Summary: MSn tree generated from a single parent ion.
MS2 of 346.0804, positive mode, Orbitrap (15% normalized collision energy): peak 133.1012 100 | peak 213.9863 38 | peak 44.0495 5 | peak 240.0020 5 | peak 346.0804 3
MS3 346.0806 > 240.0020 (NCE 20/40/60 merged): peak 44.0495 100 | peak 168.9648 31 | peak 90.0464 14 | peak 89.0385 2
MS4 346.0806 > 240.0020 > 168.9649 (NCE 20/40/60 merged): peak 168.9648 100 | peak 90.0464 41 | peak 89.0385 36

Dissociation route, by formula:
C18H21BrNO+ -(C8H10)-> C10H11BrNO+ -(C3H5NO)-> C7H6Br+
{"adduct": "[M+H]+", "formula": "C18H20BrNO", "name": "2-(4-bromophenyl)-N-[1-(2,5-dimethylphenyl)ethyl]acetamide", "smiles": "Cc1ccc(C)c(C(C)NC(=O)Cc2ccc(Br)cc2)c1"}
